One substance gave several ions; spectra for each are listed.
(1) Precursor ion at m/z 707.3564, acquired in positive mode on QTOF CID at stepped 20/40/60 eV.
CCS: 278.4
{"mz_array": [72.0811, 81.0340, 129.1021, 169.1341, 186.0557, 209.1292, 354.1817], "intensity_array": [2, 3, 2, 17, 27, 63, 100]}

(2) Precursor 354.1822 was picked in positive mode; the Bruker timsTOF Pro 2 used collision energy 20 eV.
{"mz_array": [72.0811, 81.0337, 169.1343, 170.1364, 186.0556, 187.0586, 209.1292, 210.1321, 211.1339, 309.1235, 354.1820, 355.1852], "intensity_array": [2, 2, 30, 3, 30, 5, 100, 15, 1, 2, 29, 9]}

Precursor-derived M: 353.1746 from 707.3564 as [2M+H]+, 353.1749 from 354.1822 as [M+H]+.
formula: C20H23N3O3
fragments: from the [2M+H]+ precursor, 354.1817 C20H24N3O3+, 209.1292 C11H17N2O2+, 186.0557 C11H8NO2+, 169.1341 C9H17N2O+
smiles: O=c1ccn(CC(=O)N(CCN(C)C)Cc2ccco2)c2ccccc12
